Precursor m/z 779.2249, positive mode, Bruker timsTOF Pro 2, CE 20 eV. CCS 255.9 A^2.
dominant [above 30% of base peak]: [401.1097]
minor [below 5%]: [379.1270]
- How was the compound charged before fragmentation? [2M+Na]+
- Assigned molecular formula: C19H17F3N2O3
